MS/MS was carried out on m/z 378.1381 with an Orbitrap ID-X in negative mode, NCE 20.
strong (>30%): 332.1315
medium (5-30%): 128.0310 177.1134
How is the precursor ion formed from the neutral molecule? [M+HCOO]-
Candidate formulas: C16H17F2N5O (-0.7 ppm), C8H21F2N7O3S (+1.3 ppm), C13H24ClN5OS (+2.7 ppm), C19H16FN5 (+2.8 ppm), C12H26Cl2FN3O2 (+3.9 ppm); 24 CHNOPSFCl formulas within 5 ppm
Deduce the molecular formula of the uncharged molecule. C16H17F2N5O
Note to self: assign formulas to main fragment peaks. 332.1315 C16H16F2N5O-
In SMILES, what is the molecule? Cc1ccc(N2CCN(C(=O)Nc3cc(F)cc(F)c3)CC2)nn1
